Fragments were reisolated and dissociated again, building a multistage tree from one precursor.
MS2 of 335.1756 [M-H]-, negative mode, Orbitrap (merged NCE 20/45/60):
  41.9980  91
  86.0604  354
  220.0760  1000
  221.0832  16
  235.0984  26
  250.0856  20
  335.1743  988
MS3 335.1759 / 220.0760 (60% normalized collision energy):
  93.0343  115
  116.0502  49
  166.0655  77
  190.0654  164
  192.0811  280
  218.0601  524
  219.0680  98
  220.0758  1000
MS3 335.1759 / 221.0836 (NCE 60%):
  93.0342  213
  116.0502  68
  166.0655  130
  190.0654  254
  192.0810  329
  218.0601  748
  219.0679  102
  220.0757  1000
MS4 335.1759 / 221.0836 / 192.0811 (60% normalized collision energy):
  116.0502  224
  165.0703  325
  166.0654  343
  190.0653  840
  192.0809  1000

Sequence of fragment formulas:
C21H23N2O2-, minus C6H13NO gives C15H10NO-
C21H23N2O2-, minus C6H12NO gives C15H11NO-, minus CHO gives C14H10N-
Q: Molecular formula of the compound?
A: C21H24N2O2
Q: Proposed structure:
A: COc1ccc(C(CNC(=O)C(C)C)c2c[nH]c3ccccc23)cc1
Q: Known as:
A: N-[2-(1H-indol-3-yl)-2-(4-methoxyphenyl)ethyl]-2-methylpropanamide
